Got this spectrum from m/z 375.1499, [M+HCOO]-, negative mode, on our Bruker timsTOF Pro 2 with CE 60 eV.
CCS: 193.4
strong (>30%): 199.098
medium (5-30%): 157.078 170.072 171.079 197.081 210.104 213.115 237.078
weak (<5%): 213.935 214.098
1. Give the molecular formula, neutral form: C17H22N4OS
2. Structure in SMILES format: Cc1nc(-c2ccncc2)nc(NCC2(O)CCSCC2)c1C
